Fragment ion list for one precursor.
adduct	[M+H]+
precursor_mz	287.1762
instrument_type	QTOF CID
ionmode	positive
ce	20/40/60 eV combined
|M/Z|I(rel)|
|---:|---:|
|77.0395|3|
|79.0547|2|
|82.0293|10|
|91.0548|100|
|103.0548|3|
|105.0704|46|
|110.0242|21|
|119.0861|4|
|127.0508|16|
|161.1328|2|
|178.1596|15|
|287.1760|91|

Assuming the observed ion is [M+H]+, M is 287.1762 - 1.0073 = 286.1689 Da.
My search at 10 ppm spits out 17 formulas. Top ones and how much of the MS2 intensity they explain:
C14H23FN2O3 -1.2 ppm, 97%
C17H22N2O2 +2.8 ppm, 98%
C10H19FN8O +8.2 ppm, 82%
C14H26N2O2S -9.0 ppm, 97%
C12H20F2N6 -9.9 ppm, 78%
Coverage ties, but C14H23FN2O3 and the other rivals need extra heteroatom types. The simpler C17H22N2O2 is right (+2.8 ppm; RDBE 8).
Identify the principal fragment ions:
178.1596 C12H20N+, loss of C5H3NO2
127.0508 C5H7N2O2+, loss of C12H16
119.0861 C9H11+, loss of C8H12N2O2
110.0242 C5H4NO2+, loss of C12H19N
105.0704 C8H9+, loss of C9H14N2O2
91.0548 C7H7+, loss of C10H16N2O2; benzyl/tropylium
82.0293 C4H4NO+, loss of C13H19NO
Conclusion: N-(2-benzyl-3-methylbutyl)-2-(1,2-oxazol-3-yl)acetamide, C17H22N2O2, CC(C)C(CNC(=O)Cc1ccon1)Cc1ccccc1.
